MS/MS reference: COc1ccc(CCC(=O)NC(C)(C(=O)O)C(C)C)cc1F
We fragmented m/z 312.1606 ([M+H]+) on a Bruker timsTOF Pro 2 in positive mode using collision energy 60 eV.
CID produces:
m/z 139.0561 intensité 100
m/z 86.0969 intensité 51
m/z 77.0391 intensité 18
m/z 105.0341 intensité 14
m/z 96.0372 intensité 9
m/z 109.0454 intensité 8
m/z 124.0323 intensité 6
m/z 91.0544 intensité 3
CCS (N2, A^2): 167.3
